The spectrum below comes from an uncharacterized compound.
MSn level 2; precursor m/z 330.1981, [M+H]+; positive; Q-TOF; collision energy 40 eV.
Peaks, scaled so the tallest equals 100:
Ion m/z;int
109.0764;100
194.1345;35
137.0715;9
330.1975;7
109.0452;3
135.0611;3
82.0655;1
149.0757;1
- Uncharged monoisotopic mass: 329.1903
- For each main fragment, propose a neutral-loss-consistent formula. 194.1345 C12H17FN+, 137.0715 C7H9N2O+, 109.0764 C6H9N2+
- Which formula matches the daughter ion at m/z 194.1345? C12H17FN+
- Anyone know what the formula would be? C19H24FN3O
- Key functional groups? amide; benzene ring; piperidine; pyrazole; aryl fluoride
- Which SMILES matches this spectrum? Cc1c(CC(=O)N2CCC(Cc3cccc(F)c3)CC2)cnn1C
- Give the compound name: 2-(1,5-dimethyl-1H-pyrazol-4-yl)-1-{4-[(3-fluorophenyl)methyl]piperidin-1-yl}ethan-1-one
